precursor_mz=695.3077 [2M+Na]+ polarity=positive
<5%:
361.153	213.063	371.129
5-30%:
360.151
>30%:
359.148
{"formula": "C19H20N4O2", "instrument": "Bruker timsTOF Pro 2", "collision_energy": "40 eV", "ccs": "249.3"}
